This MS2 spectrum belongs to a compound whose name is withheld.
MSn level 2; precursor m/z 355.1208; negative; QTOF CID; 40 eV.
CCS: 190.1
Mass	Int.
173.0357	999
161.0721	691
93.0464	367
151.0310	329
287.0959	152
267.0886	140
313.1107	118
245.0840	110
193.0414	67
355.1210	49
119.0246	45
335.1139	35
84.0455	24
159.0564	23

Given [M-H]-, one obtains M = 355.1208 + 1.0073 = 356.1281 Da.
Elemental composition C18H17FN4O3 (-1.1 ppm, RDBE 12), picked from 83 formulas within 10 ppm.
With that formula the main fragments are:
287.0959 C14H12FN4O2-, loss of C4H4O
173.0357 C9H5N2O2-, loss of C9H11FN2O
161.0721 C9H9N2O-, loss of C9H7FN2O2
151.0310 C7H4FN2O-, loss of C11H12N2O2
93.0464 C5H5N2-, loss of C13H11FN2O3
Result: 2-cyclopropaneamido-N-(3-acetamido-4-fluorophenyl)pyridine-4-carboxamide | C18H17FN4O3 | CC(=O)Nc1cc(NC(=O)c2ccnc(NC(=O)C3CC3)c2)ccc1F
